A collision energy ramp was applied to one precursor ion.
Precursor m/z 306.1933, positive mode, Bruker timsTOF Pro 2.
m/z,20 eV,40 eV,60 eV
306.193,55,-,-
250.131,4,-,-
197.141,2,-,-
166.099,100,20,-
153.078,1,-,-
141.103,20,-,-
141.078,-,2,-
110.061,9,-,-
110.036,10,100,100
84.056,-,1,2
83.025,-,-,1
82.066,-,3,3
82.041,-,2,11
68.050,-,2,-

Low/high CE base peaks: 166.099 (C8H12N3O+) / 110.036 (C4H4N3O+).
{"adduct": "[M+H]+", "formula": "C15H23N5O2", "smiles": "Cc1noc(C)c1CN(C)C(=O)Nc1cnn(CC(C)C)c1"}
